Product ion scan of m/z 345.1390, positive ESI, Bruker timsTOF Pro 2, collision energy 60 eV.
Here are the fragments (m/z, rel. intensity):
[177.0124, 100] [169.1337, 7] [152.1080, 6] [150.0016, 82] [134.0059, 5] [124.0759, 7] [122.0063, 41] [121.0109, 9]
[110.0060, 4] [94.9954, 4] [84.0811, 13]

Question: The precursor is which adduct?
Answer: [M+H]+
Question: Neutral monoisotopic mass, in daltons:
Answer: 344.1307
Question: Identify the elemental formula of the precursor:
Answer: C17H21N4O2S+
Question: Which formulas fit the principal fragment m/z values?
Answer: 177.0124 C8H5N2OS+; 169.1337 C9H17N2O+; 152.1080 C9H14NO+; 124.0759 C7H10NO+; 84.0811 C5H10N+
Question: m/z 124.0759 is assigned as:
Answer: C7H10NO+
Question: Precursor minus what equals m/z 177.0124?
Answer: C9H16N2O
Question: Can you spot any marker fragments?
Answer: 84.0811 = tetrahydropyridinium (piperidine type)
Question: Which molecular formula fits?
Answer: C17H20N4O2S
Question: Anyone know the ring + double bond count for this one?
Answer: 10
Question: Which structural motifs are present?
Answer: amide; lactam; piperidine; thiophene; pyrazole
Question: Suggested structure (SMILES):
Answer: O=C(c1c[nH]nc1-c1ccsc1)N1CCC(N2CCCC2=O)CC1
